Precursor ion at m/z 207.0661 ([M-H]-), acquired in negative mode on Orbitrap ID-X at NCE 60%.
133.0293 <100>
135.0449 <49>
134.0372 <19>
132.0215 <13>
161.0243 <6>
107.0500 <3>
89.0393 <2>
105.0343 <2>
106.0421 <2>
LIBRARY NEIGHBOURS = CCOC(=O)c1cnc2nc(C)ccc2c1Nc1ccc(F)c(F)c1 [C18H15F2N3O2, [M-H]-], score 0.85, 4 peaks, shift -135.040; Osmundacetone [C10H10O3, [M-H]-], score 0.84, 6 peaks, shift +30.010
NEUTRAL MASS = 208.0736
FORMULA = C11H12O4
NP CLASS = Shikimates and Phenylpropanoids; Phenylpropanoids (C6-C3); Cinnamic acids and derivatives
NAME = Ethyl caffeate
SMILES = CCOC(=O)C=Cc1ccc(O)c(O)c1
REPORTED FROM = Solanum melongena, Vincetoxicum shaanxiense, Ligularia veitchiana, Cichorium endivia and 12 more
